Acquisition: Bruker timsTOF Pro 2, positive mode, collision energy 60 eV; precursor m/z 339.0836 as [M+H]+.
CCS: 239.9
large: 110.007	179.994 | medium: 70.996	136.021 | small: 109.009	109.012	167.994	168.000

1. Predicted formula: C15H18N2O3S2
2. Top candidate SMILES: COC(=O)C1CN(Cc2cnc(-c3cccs3)s2)CC(C)O1
